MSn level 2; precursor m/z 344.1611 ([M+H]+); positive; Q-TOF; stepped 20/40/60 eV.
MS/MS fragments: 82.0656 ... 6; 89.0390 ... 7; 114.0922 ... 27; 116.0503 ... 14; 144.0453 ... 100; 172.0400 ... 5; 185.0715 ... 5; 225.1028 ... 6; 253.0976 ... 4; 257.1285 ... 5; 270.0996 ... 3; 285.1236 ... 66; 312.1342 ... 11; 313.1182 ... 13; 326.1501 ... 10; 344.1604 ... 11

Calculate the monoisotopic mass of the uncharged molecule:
343.1532
What's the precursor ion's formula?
C18H22N3O4+
Main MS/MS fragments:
313.1182 C17H17N2O4+, 285.1236 C16H17N2O3+, 144.0453 C9H6NO+, 116.0503 C8H6N+, 114.0922 C6H12NO+
Formula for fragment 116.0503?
C8H6N+
Neutral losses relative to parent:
CH5N (methylamine) to 313.1182
Formula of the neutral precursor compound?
C18H21N3O4
Rings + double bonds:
10
What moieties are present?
amide; methoxy; benzene ring; pyridine; pyrrolidine
Propose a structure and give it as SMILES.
CNC(=O)C1(COC)CCCN1C(=O)c1cc(=O)c2ccccc2[nH]1
